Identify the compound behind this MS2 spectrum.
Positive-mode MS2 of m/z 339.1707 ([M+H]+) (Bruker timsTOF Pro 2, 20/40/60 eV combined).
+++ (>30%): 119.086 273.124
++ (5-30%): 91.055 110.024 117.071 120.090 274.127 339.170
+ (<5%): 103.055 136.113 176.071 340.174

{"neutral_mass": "338.1630", "fragments": "273.124 C15H17N2O3+, 176.071 C10H10NO2+, 136.113 C9H14N+, 119.086 C9H11+, 117.071 C9H9+, 110.024 C5H4NO2+, 103.055 C8H7+, 91.055 C7H7+", "formula": "C20H22N2O3", "groups": "amide, imide, benzene ring", "smiles": "Cc1ccc(CCNC(=O)CN2C(=O)C3C4C=CC(C4)C3C2=O)cc1"}
